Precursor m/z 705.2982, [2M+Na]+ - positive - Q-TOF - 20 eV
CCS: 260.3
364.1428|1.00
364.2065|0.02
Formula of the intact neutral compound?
C19H20FN3O2
Peak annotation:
364.1428 C19H20FN3NaO2+
